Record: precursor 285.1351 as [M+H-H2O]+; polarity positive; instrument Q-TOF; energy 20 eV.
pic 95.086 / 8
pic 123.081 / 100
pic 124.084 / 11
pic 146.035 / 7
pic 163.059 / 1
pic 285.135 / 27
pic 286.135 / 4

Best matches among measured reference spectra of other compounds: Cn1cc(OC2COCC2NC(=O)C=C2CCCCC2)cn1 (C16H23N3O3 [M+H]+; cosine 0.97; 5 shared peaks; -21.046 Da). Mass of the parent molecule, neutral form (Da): 302.1379. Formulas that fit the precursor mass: C8H24ClN6O2P (-1.0 ppm), C10H21F3N4OS (-1.4 ppm), C15H18N4O3 (+1.6 ppm), C12H22ClF3N2O (+3.7 ppm), C15H18F4N2 (-7.4 ppm); 33 CHNOPSFCl formulas within 10 ppm. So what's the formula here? C15H18N4O3. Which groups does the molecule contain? carboxylic acid, amide, benzene ring. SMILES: [nH]1nnc2cc(C(=O)NC3(C)CCCCC3C(=O)O)ccc12.
